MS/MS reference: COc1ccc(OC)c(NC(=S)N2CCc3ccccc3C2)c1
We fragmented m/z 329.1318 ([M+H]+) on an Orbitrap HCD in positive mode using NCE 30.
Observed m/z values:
{"mzs": [117.0699,134.0964,142.0652,160.0756,176.0528,181.0192,196.0426],
 "intensities": [64,579,41,96,1000,44,55],
 "assignment": ["C9H9+","C9H12N+","","","C10H10NS+","C8H7NO2S+","C9H10NO2S+"]}
